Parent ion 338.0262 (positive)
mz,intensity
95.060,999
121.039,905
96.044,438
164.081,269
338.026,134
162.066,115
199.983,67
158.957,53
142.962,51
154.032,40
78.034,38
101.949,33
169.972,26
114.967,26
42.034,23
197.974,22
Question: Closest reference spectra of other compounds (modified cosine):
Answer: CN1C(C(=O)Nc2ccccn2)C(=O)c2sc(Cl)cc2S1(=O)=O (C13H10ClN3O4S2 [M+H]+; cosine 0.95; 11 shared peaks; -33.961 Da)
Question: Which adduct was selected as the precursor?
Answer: [M+H]+
Question: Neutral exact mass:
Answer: 337.0191
Question: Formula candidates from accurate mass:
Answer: C13H11N3O4S2 (-0.5 ppm), C10H15ClF3NO2S2 (+1.3 ppm), C9H14ClF2NO6S (-2.7 ppm), C12H6F2N5O3P (+3.8 ppm); 49 CHNOPSFCl formulas within 5 ppm
Question: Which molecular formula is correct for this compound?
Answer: C13H11N3O4S2
Question: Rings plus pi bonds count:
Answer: 10
Question: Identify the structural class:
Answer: Carboxylic acids and derivatives / Amino acids, peptides, and analogues
Question: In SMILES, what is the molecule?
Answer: CN1C(C(=O)Nc2ccccn2)=C(O)c2sccc2S1(=O)=O
Question: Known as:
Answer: tenoxicam
Question: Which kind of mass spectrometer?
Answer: Orbitrap ID-X
Question: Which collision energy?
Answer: merged NCE 20/30/60
